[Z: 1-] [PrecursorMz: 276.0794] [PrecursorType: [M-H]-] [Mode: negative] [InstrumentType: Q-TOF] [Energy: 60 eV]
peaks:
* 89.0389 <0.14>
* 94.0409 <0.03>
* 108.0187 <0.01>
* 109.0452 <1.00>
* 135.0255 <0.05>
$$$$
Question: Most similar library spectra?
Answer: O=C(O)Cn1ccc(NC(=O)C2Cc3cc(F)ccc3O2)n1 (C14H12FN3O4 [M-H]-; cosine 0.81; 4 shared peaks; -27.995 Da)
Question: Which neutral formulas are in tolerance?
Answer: C13H12FN3O3 (+1.5 ppm), C9H11N9S (+3.1 ppm), C7H14F3N3O5 (-6.8 ppm), C8H15N5O4S (+7.9 ppm), C11H12ClN7 (+8.7 ppm); 33 CHNOPSFCl formulas within 10 ppm
Question: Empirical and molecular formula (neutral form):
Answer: C13H12FN3O3
Question: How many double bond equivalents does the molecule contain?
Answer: 9
Question: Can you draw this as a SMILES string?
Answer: O=C(O)Cn1ccc(NC(=O)Cc2cccc(F)c2)n1
